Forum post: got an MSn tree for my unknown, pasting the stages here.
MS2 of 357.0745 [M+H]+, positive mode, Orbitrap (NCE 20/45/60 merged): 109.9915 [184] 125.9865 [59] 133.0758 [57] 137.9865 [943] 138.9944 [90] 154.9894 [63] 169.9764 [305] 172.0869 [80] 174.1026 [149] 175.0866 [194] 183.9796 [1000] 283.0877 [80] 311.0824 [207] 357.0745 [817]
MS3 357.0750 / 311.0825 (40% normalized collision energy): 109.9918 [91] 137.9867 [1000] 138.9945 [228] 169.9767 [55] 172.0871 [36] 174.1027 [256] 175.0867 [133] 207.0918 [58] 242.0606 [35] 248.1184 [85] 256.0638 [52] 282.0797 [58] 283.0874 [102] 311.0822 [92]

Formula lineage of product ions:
C17H14ClN4O3+, minus NO2 gives C17H14ClN3O+
Which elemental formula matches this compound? C17H13ClN4O3. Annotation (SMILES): Cc1cc(NC(=O)c2cc([N+](=O)[O-])ccc2Cl)n(-c2ccccc2)n1.
